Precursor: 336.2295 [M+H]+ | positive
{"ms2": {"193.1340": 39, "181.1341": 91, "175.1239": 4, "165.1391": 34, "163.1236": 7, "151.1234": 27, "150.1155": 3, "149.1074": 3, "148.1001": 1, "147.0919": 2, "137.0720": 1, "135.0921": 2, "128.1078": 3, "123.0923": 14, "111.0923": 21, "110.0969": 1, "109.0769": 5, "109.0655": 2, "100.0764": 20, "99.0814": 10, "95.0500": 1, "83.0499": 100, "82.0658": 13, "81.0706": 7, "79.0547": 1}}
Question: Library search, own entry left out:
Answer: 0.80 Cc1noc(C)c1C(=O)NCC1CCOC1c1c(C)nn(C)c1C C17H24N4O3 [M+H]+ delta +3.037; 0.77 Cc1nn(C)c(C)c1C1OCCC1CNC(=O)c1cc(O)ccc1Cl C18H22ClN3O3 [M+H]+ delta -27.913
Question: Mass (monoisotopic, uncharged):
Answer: 335.2209
Question: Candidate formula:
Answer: C18H29N3O3
Question: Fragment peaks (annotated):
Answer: 193.1340 C11H17N2O+; 181.1341 C10H17N2O+; 165.1391 C10H17N2+; 151.1234 C9H15N2+; 83.0499 C5H7O+
Question: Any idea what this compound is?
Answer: 1-hydroxy-N-{[(2S,3R)-2-(1,3,5-trimethyl-1H-pyrazol-4-yl)oxolan-3-yl]methyl}cyclohexane-1-carboxamide
Question: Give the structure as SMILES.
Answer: n1c(C)c(C2OCCC2CNC(=O)C2(O)CCCCC2)c(C)n1C
Question: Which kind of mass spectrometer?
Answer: Bruker timsTOF Pro 2
Question: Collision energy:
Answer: 40 eV
Question: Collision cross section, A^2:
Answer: 181.8
